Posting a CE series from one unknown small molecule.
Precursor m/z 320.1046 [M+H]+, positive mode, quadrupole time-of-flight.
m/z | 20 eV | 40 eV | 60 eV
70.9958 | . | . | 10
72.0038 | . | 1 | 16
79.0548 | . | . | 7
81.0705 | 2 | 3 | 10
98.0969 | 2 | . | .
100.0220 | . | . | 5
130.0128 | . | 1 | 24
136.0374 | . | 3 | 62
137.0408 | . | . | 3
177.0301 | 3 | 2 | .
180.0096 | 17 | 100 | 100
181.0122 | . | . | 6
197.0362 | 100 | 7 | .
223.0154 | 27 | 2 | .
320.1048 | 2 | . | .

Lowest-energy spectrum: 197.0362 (C6H8F3N2S+) on top. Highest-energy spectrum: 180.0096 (C6H5F3NS+) on top.
1. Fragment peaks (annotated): 223.0154 C7H6F3N2OS+; 197.0362 C6H8F3N2S+; 180.0096 C6H5F3NS+; 81.0705 C6H9+
2. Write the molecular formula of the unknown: C13H16F3N3OS
3. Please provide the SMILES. Cc1csc(C(NC(=O)NC2CC3CC3C2)C(F)(F)F)n1
